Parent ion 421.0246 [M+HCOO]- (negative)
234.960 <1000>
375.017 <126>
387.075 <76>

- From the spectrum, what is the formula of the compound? C15H12ClF3N2O2S
- Give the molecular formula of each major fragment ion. 375.017 C15H11ClF3N2O2S-; 234.960 C9H3ClF3S-
- Structural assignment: CNC(=O)C1CN(C(=O)c2sc3cc(C(F)(F)F)ccc3c2Cl)C1
- MS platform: Bruker timsTOF Pro 2
- CE: stepped 20/40/60 eV
- CCS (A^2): 195.6
